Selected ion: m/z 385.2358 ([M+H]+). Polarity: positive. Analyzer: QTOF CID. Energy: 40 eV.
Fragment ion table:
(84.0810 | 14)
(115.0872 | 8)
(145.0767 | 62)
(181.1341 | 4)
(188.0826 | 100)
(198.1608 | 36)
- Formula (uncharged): C20H28N6O2
- Resolved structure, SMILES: CCN1CCN(C2CCN(C(=O)NCc3nc4ccccc4n3C)CC2)C1=O
